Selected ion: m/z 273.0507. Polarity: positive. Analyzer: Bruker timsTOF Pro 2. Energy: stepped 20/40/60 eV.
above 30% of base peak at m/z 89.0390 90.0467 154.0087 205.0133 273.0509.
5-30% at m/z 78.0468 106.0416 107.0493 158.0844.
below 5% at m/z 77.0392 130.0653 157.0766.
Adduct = [M+H]+
Candidate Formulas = C11H10F2N2O2S (+1.2 ppm), C10H15ClF2O2S (-5.6 ppm), C7H17N2O3PS2 (+5.9 ppm), C13H17ClS2 (-9.5 ppm); 39 CHNOPSFCl formulas within 10 ppm
Formula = C11H10F2N2O2S
Precursor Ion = C11H11F2N2O2S+
Fragments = 205.0133 C8H7F2O2S+; 90.0467 C7H6+; 89.0390 C7H5+
Rdbe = 7
Smiles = O=S(=O)(c1ccc(Cn2cccn2)cc1)C(F)F
